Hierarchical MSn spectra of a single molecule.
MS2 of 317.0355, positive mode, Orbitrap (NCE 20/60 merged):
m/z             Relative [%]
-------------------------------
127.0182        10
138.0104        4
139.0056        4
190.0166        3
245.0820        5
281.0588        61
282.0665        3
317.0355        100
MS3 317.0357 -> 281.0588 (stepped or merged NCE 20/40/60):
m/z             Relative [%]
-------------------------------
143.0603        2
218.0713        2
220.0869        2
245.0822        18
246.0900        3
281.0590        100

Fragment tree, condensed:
C15H11Cl2N4+ -(ClH)-> C15H10ClN4+
ADDUCT: [M+H]+
FORMULA: C15H10Cl2N4
SMILES: Clc1cccc(Nc2nccc(-c3ccnc(Cl)c3)n2)c1
